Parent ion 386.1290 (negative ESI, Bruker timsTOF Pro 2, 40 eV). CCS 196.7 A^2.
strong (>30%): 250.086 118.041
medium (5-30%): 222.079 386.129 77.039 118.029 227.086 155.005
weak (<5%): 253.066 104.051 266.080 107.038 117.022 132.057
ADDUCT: [M-H]-
FORMULA: C18H21N5O3S
SMILES: CC(C)N(C)S(=O)(=O)c1ccc(NC(=O)Cn2nnc3ccccc32)cc1
